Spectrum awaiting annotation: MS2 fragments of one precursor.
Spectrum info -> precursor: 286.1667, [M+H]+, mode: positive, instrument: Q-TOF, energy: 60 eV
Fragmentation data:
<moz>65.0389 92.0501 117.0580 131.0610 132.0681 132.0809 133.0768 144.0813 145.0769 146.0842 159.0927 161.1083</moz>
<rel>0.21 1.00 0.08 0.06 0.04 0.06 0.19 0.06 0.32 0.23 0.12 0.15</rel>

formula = C15H19N5O
smiles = CC(=O)Nc1ccn(C2CCN(c3cccc(C)n3)C2)n1
name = N-{1-[1-(6-methylpyridin-2-yl)pyrrolidin-3-yl]-1H-pyrazol-3-yl}acetamide
